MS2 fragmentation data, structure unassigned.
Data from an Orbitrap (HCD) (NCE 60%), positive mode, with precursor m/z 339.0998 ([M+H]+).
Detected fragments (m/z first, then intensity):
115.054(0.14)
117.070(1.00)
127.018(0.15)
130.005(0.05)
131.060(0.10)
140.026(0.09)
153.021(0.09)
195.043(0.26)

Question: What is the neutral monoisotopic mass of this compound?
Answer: 338.0934
Question: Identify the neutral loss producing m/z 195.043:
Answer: C10H8O
Question: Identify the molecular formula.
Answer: C18H15ClN4O
Question: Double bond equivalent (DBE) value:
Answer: 13
Question: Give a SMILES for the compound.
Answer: O=C(Nc1ccn(-c2ncccc2Cl)n1)C1CCc2ccccc21
